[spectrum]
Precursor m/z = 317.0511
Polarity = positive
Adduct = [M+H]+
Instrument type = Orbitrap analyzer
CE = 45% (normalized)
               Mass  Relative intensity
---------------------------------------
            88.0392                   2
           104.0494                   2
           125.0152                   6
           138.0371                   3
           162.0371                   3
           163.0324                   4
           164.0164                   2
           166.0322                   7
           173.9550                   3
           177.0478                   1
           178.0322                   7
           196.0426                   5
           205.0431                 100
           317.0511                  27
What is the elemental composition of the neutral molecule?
C16H13ClN2OS
Translate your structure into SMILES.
O=c1[nH]c(Cc2ccc(Cl)cc2)nc2sc3c(c12)CCC3
